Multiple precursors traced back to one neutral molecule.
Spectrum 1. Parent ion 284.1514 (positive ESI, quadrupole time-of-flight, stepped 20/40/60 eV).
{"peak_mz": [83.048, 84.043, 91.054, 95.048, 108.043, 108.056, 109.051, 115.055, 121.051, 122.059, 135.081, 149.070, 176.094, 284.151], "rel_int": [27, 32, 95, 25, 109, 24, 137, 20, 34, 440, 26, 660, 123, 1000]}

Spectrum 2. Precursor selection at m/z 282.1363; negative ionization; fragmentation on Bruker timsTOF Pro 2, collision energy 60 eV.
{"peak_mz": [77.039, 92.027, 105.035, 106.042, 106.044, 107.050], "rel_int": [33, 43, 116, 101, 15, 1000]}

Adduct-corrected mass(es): 283.1441 from 284.1514 as [M+H]+; 283.1436 from 282.1363 as [M-H]-.
{"formula": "C15H17N5O", "fragments": "from the [M+H]+ precursor, 176.094 C8H10N5+; 121.051 C5H5N4+; 91.054 C7H7+", "smiles": "Cc1ccc(OCCNc2cc(C)nc3ncnn23)cc1"}
